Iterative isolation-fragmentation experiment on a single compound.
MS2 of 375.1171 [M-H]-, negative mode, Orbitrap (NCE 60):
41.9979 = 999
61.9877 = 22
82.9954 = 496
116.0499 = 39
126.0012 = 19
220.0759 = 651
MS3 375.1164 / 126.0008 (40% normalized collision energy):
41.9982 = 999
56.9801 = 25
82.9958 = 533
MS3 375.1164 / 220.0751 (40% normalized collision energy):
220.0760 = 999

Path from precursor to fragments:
C22H19N2O2S-, minus C7H9NOS gives C15H10NO-
Which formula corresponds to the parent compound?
C22H20N2O2S
Structure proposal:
COc1ccc(C(CNC(=O)c2cccs2)c2c[nH]c3ccccc23)cc1
